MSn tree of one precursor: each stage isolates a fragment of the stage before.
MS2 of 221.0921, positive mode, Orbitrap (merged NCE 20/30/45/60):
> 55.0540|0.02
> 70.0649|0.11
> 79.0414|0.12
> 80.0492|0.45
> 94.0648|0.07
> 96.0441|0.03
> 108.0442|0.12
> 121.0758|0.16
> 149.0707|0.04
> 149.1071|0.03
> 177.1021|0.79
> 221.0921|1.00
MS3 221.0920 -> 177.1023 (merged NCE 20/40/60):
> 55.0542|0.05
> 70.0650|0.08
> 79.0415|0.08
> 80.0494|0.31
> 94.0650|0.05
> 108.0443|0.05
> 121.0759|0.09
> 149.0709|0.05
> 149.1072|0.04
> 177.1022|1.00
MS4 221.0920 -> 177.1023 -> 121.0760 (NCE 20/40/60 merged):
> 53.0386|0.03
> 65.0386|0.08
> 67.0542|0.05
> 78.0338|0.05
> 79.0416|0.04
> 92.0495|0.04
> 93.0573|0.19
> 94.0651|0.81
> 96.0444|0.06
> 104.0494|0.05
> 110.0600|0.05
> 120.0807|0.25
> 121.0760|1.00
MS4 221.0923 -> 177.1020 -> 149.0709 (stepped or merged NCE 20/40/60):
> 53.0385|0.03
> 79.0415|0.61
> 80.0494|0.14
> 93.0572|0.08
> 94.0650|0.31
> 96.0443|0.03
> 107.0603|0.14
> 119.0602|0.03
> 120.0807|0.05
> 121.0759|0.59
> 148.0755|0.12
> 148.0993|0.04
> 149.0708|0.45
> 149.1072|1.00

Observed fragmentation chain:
C11H13N2O3+ -(CO2)-> C10H13N2O+ -(C3H4O)-> C7H9N2+
C11H13N2O3+ -(CO2)-> C10H13N2O+ -(C2H4)-> C8H9N2O+
adduct: [M+H]+
formula: C11H12N2O3
smiles: O=C(O)C1CCCN1C(=O)c1ccncc1
name: 1-(pyridine-4-carbonyl)pyrrolidine-2-carboxylic acid
